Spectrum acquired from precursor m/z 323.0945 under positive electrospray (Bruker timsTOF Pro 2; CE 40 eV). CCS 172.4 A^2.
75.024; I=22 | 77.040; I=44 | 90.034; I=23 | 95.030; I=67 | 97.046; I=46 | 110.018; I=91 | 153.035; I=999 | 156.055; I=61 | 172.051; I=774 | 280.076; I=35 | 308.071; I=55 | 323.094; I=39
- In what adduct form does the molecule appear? [M+H]+
- what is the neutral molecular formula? C17H11FN4O2
- Identify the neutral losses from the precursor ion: CH3 (a methyl radical) to 308.071
- Annotation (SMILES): COc1ccc(-c2nc(-c3ccc4nccnc4c3)no2)c(F)c1
- What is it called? 6-[5-(2-fluoro-4-methoxyphenyl)-1,2,4-oxadiazol-3-yl]quinoxaline
